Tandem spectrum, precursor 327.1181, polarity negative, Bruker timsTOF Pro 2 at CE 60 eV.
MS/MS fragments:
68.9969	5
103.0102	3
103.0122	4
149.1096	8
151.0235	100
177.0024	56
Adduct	[M-H]-
Formula	C13H15F3N6O
Smiles	C(=O)(Nc1nnc(C(F)(F)F)[nH]1)c1cc(C2CCCCC2)n[nH]1
Name	3-cyclohexyl-N-[5-(trifluoromethyl)-4H-1,2,4-triazol-3-yl]-1H-pyrazole-5-carboxamide
